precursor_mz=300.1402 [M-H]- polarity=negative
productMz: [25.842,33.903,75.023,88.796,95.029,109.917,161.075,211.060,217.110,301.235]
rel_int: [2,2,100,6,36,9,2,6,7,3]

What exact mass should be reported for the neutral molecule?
301.1478
Candidate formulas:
C18H20FNO2 (-1.1 ppm), C15H21F2NO3 (-4.9 ppm), C11H25FNO5P (+6.8 ppm), C10H19N7O4 (-7.9 ppm); 28 CHNOPSFCl formulas within 10 ppm
What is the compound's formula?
C18H20FNO2
What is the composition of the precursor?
C18H19FNO2-
What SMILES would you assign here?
CCC(CO)C(=O)NC(c1ccccc1)c1ccc(F)cc1
Which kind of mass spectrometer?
Bruker timsTOF Pro 2
Which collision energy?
60 eV
Collision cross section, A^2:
194.4
